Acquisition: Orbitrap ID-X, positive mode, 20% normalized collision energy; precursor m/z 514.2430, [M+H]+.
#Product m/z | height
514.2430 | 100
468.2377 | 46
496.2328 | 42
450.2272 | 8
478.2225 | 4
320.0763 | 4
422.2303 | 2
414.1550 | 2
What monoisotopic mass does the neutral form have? 513.2363. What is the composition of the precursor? C28H36NO8+. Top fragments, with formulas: 496.2328 C28H34NO7+, 468.2377 C27H34NO6+, 450.2272 C27H32NO5+. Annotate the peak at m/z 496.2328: C28H34NO7+. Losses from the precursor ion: H2O (water) to 496.2328, CH2O2 (formic acid (or H2O + CO)) to 468.2377. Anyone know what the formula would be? C28H35NO8. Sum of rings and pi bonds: 12. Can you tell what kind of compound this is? Organic acids and derivatives > Carboxylic acids and derivatives > Amino acids, peptides, and analogues. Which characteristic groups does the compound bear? carboxylic acid; lactam; alcohol; benzene ring; prenyl. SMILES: CC(C)=CCCC1(C)Oc2cc3c(c4c2C2C(O4)C(C)(O)CCC21)CN(C(CCC(=O)O)C(=O)O)C3=O.
